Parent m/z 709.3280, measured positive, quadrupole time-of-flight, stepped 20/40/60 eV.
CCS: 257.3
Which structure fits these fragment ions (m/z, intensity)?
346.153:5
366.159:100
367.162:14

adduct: [2M+Na]+
formula: C19H22FN3O2
precursor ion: C38H44F2N6NaO4+
rdbe: 10
